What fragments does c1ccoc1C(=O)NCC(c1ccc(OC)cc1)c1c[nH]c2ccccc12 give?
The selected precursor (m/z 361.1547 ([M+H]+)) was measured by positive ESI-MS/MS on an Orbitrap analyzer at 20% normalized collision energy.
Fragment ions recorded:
[244.0966:100]; [135.0440:80]; [136.0392:26]; [201.0909:21]; [176.0706:10]; [95.0128:7]; [253.0970:6]; [250.1223:4]
